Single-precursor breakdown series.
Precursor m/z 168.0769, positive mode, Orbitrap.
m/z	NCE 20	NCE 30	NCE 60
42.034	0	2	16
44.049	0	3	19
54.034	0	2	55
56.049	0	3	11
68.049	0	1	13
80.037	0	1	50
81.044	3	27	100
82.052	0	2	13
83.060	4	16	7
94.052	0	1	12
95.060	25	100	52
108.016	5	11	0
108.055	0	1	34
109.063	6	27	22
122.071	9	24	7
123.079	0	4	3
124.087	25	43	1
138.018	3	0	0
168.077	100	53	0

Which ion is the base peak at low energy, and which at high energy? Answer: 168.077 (C7H10N3O2+) and 81.044 (C4H5N2+), respectively.
Q: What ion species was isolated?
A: [M+H]+
Q: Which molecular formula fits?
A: C7H9N3O2
Q: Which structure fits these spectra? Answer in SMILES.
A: CN(CC(=O)O)c1cnccn1
